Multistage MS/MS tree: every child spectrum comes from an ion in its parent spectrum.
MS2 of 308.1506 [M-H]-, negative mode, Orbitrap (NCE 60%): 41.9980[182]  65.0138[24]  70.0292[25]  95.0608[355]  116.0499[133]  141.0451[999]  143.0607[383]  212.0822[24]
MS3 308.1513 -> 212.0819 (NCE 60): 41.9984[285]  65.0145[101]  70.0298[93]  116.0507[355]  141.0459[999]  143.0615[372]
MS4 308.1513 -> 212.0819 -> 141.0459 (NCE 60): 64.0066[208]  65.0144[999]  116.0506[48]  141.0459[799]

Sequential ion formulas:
C17H18N5O- -(C5H8N2)-> C12H10N3O- -(C3H5NO)-> C9H5N2-
- Identify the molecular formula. C17H19N5O
- Molecular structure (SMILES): Cc1cc(C)n(CCC(=O)NN=Cc2c[nH]c3ccccc23)n1
